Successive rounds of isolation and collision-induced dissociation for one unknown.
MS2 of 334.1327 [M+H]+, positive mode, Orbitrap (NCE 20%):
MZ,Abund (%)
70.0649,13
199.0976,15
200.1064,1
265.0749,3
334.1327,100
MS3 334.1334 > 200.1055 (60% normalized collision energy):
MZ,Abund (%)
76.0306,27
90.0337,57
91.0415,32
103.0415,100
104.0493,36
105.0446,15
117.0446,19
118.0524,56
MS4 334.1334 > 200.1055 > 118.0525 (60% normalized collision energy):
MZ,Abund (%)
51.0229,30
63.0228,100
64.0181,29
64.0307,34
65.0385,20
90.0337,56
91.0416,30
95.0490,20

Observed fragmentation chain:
C15H20N5O2S+ -(C4H8NO2S)-> C11H12N4+
1. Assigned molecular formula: C15H19N5O2S
2. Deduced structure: C=CCNc1n[nH]c(-c2cccc(S(=O)(=O)N3CCCC3)c2)n1
